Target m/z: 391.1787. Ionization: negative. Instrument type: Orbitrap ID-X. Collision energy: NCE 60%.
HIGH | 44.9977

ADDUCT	[M+HCOO]-
CANDIDATE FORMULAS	C18H23FN4O2 (0.0 ppm), C18H31FOS2 (+1.3 ppm), C15H27ClF4N2 (+1.8 ppm), C13H26F4N4S (-2.7 ppm); 22 CHNOPSFCl formulas within 5 ppm
FORMULA	C18H23FN4O2
SMILES	CC1CN(C(=O)NCCc2cn(C)c3cc(F)ccc23)CC(=O)N1C
